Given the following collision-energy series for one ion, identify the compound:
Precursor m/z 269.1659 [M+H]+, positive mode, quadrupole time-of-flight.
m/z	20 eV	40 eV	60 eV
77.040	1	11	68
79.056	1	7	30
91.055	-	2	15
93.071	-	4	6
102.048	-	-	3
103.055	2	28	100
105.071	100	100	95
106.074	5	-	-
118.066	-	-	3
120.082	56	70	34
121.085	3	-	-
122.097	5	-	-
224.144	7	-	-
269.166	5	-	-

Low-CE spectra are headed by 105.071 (C8H9+); high-CE spectra are headed by 103.055 (C8H7+).
Write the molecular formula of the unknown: C17H20N2O
Structure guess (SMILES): Cc1ccc(CNC(=O)C(N)Cc2ccccc2)cc1
So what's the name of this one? (2S)-2-amino-N-[(4-methylphenyl)methyl]-3-phenylpropanamide
